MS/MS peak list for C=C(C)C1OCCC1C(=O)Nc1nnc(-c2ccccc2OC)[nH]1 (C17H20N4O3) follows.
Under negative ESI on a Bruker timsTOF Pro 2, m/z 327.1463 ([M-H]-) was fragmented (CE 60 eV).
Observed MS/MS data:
strong (>30%): 118.030 174.055 201.042
medium (5-30%): 145.040 189.078 200.034
weak (<5%): 158.036
CCS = 184.1
